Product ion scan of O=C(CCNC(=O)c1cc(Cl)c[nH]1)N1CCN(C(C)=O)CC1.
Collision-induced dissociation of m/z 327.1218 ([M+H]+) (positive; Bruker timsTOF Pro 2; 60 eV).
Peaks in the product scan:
86.061 6
87.093 30
99.996 19
112.077 13
113.072 9
127.991 100
129.103 13
183.114 5
CCS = 179.8
